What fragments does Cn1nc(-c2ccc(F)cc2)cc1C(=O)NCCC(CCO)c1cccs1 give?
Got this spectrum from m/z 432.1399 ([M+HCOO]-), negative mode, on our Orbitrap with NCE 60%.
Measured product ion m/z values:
41.9980(100) = CNO-
44.9976(54)
52.0187(3) = C3H2N-
54.0343(72) = C3H4N-
120.0248(20)
155.0605(3)
175.0668(11)
